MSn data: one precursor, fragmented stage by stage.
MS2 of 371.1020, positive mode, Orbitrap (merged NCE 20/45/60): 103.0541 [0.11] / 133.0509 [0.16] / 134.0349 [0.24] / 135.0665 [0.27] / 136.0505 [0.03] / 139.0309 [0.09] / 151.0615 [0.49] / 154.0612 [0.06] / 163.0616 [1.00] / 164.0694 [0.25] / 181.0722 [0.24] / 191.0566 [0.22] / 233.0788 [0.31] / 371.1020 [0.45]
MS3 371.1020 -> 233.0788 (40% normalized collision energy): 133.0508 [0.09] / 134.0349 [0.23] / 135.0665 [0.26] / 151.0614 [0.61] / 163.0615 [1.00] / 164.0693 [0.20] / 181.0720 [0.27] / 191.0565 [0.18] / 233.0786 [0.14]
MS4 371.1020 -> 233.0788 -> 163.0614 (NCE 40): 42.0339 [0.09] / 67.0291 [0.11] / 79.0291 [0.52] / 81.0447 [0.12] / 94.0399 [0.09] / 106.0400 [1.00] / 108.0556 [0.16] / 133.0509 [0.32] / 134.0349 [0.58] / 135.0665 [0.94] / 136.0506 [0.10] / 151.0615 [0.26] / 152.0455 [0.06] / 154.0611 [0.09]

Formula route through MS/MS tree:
C17H16ClN6O2+ -(C8H7Cl)-> C9H9N6O2+ -(C2H2N2O)-> C7H7N4O+
State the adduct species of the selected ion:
[M+H]+
Proposed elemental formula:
C17H15ClN6O2
Deduced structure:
Cn1cnc2ncn(Cc3nc(CCc4ccc(Cl)cc4)no3)c(=O)c21
